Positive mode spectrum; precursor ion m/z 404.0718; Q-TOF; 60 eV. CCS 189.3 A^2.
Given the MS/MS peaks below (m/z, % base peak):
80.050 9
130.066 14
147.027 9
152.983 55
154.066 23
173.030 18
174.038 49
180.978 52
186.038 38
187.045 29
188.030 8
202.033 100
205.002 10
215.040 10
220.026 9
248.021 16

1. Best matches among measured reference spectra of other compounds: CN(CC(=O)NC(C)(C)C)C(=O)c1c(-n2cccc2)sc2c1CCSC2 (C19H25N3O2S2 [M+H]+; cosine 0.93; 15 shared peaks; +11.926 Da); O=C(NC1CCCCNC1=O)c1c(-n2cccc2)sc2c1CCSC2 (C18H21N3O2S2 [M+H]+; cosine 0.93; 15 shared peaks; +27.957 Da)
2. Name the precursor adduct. [M+H]+
3. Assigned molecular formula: C16H16F3N3O2S2
4. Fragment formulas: 187.045 C11H9NS+; 186.038 C11H8NS+; 180.978 C8H5OS2+; 174.038 C10H8NS+; 152.983 C7H5S2+
5. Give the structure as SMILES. O=C(NCC(=O)NCC(F)(F)F)c1c(-n2cccc2)sc2c1CCSC2
